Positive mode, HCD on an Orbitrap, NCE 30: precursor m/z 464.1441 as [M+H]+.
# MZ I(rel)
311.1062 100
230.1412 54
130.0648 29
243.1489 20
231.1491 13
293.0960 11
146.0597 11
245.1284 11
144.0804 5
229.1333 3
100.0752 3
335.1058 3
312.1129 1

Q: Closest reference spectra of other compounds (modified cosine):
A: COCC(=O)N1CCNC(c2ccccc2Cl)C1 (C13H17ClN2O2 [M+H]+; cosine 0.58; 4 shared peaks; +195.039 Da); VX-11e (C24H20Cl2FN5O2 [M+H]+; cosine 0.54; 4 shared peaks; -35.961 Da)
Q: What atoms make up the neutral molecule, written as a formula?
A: C22H23F2N3O4S
Q: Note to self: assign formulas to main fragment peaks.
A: 231.1491 C14H19N2O+, 230.1412 C14H18N2O+, 229.1333 C14H17N2O+, 130.0648 C9H8N+, 100.0752 C5H10NO+
Q: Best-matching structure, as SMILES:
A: CCN(CC)C(=O)Cn1cc(S(=O)(=O)CC(=O)Nc2ccc(F)cc2F)c2ccccc21
